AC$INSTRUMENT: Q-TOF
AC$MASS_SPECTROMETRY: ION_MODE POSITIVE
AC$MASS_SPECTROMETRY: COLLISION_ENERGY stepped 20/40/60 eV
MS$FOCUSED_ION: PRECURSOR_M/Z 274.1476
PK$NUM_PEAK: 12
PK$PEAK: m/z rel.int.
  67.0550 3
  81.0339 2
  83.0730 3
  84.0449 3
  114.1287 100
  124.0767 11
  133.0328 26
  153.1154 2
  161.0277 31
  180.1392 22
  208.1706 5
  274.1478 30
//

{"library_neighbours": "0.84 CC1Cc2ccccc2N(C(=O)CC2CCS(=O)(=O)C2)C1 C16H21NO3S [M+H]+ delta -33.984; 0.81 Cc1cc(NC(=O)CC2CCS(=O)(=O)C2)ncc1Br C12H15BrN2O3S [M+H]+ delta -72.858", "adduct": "[M+H]+", "formula": "C13H23NO3S", "precursor_ion": "C13H24NO3S+", "fragments": "161.0277 C6H9O3S+; 133.0328 C5H9O2S+; 114.1287 C7H16N+", "smiles": "CC(C)CN(C(=O)CC1CCS(=O)(=O)C1)C1CC1"}
